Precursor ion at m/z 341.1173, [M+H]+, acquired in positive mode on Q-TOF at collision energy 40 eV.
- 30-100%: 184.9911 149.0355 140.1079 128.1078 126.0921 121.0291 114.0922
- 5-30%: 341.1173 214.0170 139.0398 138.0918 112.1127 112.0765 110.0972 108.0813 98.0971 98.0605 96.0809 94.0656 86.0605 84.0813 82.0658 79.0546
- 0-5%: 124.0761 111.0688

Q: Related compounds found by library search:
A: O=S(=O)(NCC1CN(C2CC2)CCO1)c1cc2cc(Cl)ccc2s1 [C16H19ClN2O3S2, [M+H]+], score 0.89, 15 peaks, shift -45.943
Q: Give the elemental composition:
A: C15H20N2O5S
Q: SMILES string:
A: O=C(O)c1ccc(S(=O)(=O)NCC2CN(C3CC3)CCO2)cc1
